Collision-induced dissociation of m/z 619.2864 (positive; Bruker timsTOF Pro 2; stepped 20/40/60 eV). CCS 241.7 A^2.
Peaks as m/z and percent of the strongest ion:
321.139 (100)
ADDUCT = [2M+Na]+
NEUTRAL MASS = 298.1493
FORMULA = C15H20F2N2O2
